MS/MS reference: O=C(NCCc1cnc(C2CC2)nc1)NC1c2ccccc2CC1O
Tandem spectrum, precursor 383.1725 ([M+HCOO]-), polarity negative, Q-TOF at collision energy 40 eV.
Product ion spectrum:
# m/z|Intensität|Zuordnung
130.066|999|C9H8N-
148.077|428|C9H10NO-
173.072|201|C10H9N2O-
319.155|163|C19H19N4O-
133.077|61|C8H9N2-
